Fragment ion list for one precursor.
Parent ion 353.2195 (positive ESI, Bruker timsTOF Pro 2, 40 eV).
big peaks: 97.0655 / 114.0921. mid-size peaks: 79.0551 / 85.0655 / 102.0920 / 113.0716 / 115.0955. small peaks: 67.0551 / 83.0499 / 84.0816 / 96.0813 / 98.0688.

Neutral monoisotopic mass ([M+H]+): 353.2195 - 1.0073 = 352.2122 Da
formula_candidates=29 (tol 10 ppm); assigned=C17H28N4O4; error=+3.3 ppm; rdbe=6
Which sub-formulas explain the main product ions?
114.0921 C6H12NO+, loss of C11H17N3O3
113.0716 C5H9N2O+, loss of C12H20N2O3
102.0920 C5H12NO+, loss of C12H17N3O3
97.0655 C6H9O+, loss of C11H20N4O3
85.0655 C5H9O+, loss of C12H20N4O3
84.0816 C5H10N+, loss of C12H19N3O4
79.0551 C6H7+, loss of C11H22N4O4
Structural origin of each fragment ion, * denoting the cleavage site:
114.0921 *NC(*)C1CCOCC1
113.0716 *c1nc(C(C)C)no1
102.0920 *NCC1CCCO1
97.0655 *C(*)C1CCOCC1
Our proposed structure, CC(C)c1noc(C(NC(=O)NCC2CCCO2)C2CCOCC2)n1, matches the formula C17H28N4O4.
